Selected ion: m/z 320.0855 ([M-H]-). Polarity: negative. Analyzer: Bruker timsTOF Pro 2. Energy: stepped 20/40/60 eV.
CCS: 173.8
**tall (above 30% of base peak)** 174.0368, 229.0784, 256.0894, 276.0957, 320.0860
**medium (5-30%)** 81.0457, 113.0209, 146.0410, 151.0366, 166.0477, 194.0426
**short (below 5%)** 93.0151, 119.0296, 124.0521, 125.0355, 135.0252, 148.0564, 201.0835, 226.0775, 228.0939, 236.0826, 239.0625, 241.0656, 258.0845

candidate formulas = C15H13F2N3O3 (+0.9 ppm), C12H14F3N3O4 (-2.7 ppm), C11H9F2N9O (+9.2 ppm); 64 CHNOPSFCl formulas within 10 ppm
formula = C15H13F2N3O3
precursor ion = C15H12F2N3O3-
smiles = Cn1ncc(C(=O)O)c1C(=O)NC1CC1c1cccc(F)c1F
